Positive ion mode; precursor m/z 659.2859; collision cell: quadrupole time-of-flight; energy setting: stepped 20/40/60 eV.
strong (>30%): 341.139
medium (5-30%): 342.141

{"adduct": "[2M+Na]+", "formula": "C16H19FN4O2"}
